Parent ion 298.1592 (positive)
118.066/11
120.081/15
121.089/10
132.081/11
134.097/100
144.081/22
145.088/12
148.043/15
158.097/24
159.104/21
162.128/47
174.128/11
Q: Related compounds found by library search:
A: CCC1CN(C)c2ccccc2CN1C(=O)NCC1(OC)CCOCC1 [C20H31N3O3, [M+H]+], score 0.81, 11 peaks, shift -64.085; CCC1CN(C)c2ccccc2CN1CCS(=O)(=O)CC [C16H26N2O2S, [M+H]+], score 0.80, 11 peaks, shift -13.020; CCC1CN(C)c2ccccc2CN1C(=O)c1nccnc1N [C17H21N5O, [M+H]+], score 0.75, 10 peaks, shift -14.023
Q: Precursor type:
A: [M+H]+
Q: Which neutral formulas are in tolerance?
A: C14H20F5N (+1.1 ppm), C14H23N3O2S (+2.8 ppm), C10H23N3O7 (-5.6 ppm); 20 CHNOPSFCl formulas within 10 ppm
Q: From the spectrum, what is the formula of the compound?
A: C14H23N3O2S
Q: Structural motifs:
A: tertiary amine, aniline nitrogen, sulfonamide, benzene ring
Q: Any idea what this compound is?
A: 2-(3-ethyl-1-methyl-2,3,4,5-tetrahydro-1H-1,4-benzodiazepin-4-yl)ethane-1-sulfonamide
Q: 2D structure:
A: CCC1CN(C)c2ccccc2CN1CCS(N)(=O)=O
Q: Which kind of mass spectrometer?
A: Bruker timsTOF Pro 2
Q: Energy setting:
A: 40 eV
Q: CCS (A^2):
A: 164.3
